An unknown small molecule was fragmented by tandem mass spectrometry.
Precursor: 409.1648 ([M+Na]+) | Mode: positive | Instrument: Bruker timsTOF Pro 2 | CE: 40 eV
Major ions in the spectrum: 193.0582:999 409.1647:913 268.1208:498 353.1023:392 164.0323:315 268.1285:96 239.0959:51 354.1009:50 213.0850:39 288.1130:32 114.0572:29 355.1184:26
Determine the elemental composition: C20H23FN4O3
List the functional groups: amide, lactam, benzene ring, morpholine, imidazole, aryl fluoride
Title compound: 4-(2-{2-[1-(3-fluorophenyl)-1H-imidazol-2-yl]-3,3-dimethylazetidin-1-yl}-2-oxoethyl)morpholin-3-one
Elucidated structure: CC1(C)CN(C(=O)CN2CCOCC2=O)C1c1nccn1-c1cccc(F)c1
